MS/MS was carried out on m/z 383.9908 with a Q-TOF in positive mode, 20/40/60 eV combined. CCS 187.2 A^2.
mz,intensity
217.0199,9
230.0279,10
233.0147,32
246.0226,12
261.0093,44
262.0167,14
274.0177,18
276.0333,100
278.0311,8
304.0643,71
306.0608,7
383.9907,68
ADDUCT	[M+H]+
FORMULA	C15H14BrNO4S
SMILES	CCOc1c(Br)cc(C=Cc2ncc(C(=O)O)s2)cc1OC
